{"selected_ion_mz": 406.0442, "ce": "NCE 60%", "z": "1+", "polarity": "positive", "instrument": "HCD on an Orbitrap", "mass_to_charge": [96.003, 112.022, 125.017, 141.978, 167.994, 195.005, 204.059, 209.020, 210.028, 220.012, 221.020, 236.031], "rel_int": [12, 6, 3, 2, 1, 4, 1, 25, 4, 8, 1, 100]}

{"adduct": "[M+H]+", "formula": "C18H16ClN3O2S2", "rdbe": "12", "groups": "amide; benzene ring; thiazole; aryl chloride", "smiles": "Cc1nc(-c2nc3c(s2)CN(C(=O)COc2ccc(Cl)cc2)CC3)cs1", "name": "GNF-Pf-2618"}
